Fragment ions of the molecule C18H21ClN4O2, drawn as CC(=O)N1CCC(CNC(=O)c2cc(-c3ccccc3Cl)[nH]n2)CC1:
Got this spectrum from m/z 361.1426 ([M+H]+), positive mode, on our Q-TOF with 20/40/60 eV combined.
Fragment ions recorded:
205.017 999 C10H6ClN2O+
361.144 929 C18H22ClN4O2+
98.098 294 C6H12N+
150.011 214
319.133 157 C16H20ClN4O+
149.016 79
140.108 73 C8H14NO+
302.108 31 C16H17ClN3O+
157.134 25 C8H17N2O+
123.000 24
Ion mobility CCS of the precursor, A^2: 188.6
